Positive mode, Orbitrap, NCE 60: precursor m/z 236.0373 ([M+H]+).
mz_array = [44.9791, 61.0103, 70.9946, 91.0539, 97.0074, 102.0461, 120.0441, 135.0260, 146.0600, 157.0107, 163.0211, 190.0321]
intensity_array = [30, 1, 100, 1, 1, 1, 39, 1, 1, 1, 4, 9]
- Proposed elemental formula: C11H9NO3S
- Assign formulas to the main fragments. 190.0321 C10H8NOS+
- Which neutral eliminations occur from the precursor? CH2O2 (formic acid (or H2O + CO)) to 190.0321
- RDBE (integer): 8
- Please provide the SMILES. C(C(=O)O)c1csc(-c2ccc(O)cc2)n1
